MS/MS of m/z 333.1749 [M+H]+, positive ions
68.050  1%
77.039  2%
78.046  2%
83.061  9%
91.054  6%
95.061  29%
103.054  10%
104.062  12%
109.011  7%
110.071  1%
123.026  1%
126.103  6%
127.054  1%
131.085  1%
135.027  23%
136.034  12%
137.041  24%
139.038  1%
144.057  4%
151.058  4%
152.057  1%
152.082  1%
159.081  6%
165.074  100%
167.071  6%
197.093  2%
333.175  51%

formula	C17H24N4OS
smiles	N(C(=O)N(C)Cc1cnn(C)c1)C(C)c1ccc(SCC)cc1
instrument	Bruker timsTOF Pro 2
collision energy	stepped 20/40/60 eV
ccs	173.8
